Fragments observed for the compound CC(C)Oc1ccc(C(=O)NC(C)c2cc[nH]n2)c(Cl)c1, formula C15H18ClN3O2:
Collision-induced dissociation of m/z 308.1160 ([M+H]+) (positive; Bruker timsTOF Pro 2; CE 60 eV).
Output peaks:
154.990=999 [C7H4ClO2+] 99.000=881 [C5H4Cl+] 126.995=394 [C6H4ClO+] 95.061=192 [C5H7N2+] 72.984=178 68.050=20
Collision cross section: 173.9
